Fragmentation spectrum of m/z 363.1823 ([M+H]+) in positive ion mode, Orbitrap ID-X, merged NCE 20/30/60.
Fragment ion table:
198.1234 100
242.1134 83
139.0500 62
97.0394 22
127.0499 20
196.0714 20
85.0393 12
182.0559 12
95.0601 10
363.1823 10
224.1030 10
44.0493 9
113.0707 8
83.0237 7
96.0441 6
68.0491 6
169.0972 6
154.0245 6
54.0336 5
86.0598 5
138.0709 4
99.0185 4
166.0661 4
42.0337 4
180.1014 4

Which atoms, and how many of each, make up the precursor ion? C18H24FN4O3+
Which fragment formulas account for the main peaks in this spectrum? 198.1234 C9H16N3O2+, 139.0500 C6H7N2O2+, 97.0394 C4H5N2O+
Proposed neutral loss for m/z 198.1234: C9H8FNO
Empirical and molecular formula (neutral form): C18H23FN4O3
Write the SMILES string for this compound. c1cc(CC)c(F)cc1NC(=O)N1CCC2(C1)NC(=O)N(C(C)C)C2=O
